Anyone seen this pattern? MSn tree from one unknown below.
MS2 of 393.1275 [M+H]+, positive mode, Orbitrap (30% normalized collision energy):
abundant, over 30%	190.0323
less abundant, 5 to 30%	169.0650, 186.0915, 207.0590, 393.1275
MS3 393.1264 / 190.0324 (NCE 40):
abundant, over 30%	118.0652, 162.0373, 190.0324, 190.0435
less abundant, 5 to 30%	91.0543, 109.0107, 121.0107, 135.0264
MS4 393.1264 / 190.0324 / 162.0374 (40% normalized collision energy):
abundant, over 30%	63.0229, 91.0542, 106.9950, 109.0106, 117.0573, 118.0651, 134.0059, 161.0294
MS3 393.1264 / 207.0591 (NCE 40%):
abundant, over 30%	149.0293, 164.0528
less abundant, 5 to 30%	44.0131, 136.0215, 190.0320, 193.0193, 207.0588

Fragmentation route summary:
C22H21N2O3S+, minus C12H13NO2 gives C10H8NOS+, minus CO gives C9H8NS+
C22H21N2O3S+, minus C12H10O2 gives C10H11N2OS+
Question: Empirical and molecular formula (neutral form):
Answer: C22H20N2O3S
Question: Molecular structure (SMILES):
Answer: c1c(C(=O)N2CCC3(CC2)OC(=O)c2ccccc23)ccc2nc(CC)sc12
